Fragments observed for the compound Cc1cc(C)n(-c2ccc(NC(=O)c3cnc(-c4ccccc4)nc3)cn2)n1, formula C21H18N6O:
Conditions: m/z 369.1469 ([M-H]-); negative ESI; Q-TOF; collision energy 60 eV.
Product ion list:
155.061 999 C10H7N2-
169.041 61
CCS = 200.7
